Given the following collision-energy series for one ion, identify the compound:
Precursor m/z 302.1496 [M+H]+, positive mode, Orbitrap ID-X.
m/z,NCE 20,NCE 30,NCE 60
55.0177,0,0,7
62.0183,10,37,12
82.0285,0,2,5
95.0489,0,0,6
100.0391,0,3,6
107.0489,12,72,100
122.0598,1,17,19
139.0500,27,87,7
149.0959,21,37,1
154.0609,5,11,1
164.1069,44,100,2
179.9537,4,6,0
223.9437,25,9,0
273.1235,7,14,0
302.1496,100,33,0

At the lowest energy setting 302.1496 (C16H20N3O3+) is the base peak; at the highest, 107.0489 (C7H7O+) is.
fragments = 164.1069 C10H14NO+; 154.0609 C6H8N3O2+; 149.0959 C10H13O+; 139.0500 C6H7N2O2+; 122.0598 C7H8NO+; 107.0489 C7H7O+
formula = C16H19N3O3
name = 2-METHOXY-N-[(4-PROPOXYPHENYL)METHYL]PYRIMIDINE-5-CARBOXAMIDE
smiles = CCCOc1ccc(CNC(=O)c2cnc(OC)nc2)cc1
